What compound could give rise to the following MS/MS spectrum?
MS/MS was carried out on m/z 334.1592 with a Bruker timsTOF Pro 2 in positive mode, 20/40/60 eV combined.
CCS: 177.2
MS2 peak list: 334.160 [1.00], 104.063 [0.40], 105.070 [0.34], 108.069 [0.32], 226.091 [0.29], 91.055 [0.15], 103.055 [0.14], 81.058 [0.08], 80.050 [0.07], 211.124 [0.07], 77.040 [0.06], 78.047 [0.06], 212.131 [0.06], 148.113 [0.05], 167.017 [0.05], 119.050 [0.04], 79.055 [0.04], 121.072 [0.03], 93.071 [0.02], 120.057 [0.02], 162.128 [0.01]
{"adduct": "[M+H]+", "precursor_ion": "C17H24N3O2S+", "fragments": "226.091 C11H16NO2S+; 211.124 C14H15N2+; 108.069 C6H8N2+; 105.070 C8H9+; 104.063 C8H8+; 103.055 C8H7+; 91.055 C7H7+; 80.050 C5H6N+", "diagnostic_ions": "91.055 = benzyl/tropylium, 77.040 = phenyl", "formula": "C17H23N3O2S", "rdbe": "8", "smiles": "c1cc(CS(=O)(=O)NC(C)C)ccc1CNc1cccc(C)n1", "name": "1-(4-{[(6-methylpyridin-2-yl)amino]methyl}phenyl)-N-(propan-2-yl)methanesulfonamide"}
